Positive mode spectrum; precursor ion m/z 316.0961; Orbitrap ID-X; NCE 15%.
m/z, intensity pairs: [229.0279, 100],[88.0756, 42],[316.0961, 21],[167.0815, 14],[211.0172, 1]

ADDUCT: [M+H]+
FORMULA: C12H17N3O5S
FRAGMENTS: 229.0279 C8H9N2O4S+, 167.0815 C8H11N2O2+, 88.0756 C4H10NO+
GROUPS: carboxylic acid; sulfonamide; pyridine; morpholine
SMILES: O=C(O)c1cccc(CCNS(=O)(=O)N2CCOCC2)n1
